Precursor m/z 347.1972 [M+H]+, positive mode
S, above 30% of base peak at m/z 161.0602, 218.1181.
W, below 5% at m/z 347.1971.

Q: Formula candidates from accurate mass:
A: C19H26N2O4 (+1.9 ppm), C15H30F3O3P (+4.2 ppm), C14H27ClN6O2 (+4.4 ppm), C18H29F2O2P (+7.5 ppm); 38 CHNOPSFCl formulas within 10 ppm
Q: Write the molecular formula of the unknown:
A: C19H26N2O4
Q: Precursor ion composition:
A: C19H27N2O4+
Q: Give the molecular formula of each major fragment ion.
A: 218.1181 C13H16NO2+, 161.0602 C10H9O2+
Q: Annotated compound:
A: 1-(4-hydroxypiperidin-1-yl)-2-{[(7-methoxy-1-benzofuran-2-yl)methyl]amino}-2-methylpropan-1-one
Q: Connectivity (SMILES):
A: COc1cccc2cc(CNC(C)(C)C(=O)N3CCC(O)CC3)oc12
Q: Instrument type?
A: Bruker timsTOF Pro 2
Q: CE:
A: 20 eV
Q: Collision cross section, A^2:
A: 189.9
